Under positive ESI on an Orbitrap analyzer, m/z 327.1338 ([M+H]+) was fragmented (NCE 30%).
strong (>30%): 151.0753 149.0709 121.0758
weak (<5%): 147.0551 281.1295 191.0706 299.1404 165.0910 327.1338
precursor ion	C18H19N2O4+
formula	C18H18N2O4
rdbe	11
groups	amide; lactam; methoxy; benzene ring
smiles	COc1ccc(CC(=O)N2CC(=O)Nc3ccccc32)cc1OC
name	4-(2-(3,4-dimethoxyphenyl)acetyl)-3,4-dihydroquinoxalin-2(1H)-one
